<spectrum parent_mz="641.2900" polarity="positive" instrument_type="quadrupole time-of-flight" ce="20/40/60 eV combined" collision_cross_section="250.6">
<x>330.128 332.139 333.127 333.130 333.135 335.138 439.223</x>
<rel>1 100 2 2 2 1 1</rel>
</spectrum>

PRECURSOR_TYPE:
[2M+Na]+
Formula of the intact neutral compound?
C15H23N3O2S
